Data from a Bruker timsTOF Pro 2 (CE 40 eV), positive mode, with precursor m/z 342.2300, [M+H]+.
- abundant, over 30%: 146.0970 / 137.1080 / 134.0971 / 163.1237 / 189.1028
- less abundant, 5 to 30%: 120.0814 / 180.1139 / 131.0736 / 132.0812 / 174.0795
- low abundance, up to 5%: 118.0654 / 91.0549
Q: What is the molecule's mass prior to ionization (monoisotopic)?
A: 341.2216
Q: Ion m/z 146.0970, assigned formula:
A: C10H12N+
Q: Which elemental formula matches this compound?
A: C19H27N5O
Q: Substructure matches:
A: aniline nitrogen; urea; benzene ring; pyrazole
Q: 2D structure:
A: c1cccc2c1N(C)CCN(C(=O)NCCc1c(C)nn(C)c1C)C2
Q: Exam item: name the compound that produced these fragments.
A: 1-methyl-N-[2-(1,3,5-trimethyl-1H-pyrazol-4-yl)ethyl]-2,3,4,5-tetrahydro-1H-1,4-benzodiazepine-4-carboxamide
